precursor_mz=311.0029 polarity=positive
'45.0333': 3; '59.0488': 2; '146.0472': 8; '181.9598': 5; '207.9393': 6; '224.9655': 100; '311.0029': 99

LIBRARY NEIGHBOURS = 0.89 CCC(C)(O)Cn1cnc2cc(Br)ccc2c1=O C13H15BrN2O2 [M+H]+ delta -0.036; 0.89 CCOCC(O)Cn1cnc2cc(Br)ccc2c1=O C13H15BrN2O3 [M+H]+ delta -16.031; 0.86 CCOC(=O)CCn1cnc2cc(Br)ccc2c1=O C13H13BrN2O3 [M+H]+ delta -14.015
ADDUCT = [M+H]+
FORMULA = C12H11BrN2O3
FRAGMENTS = 224.9655 C8H6BrN2O+; 207.9393 C8H3BrNO+; 146.0472 C8H6N2O+
SMILES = CC(Cn1cnc2ccc(Br)cc2c1=O)C(=O)O
INSTRUMENT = Orbitrap ID-X
COLLISION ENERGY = merged NCE 20/45/60
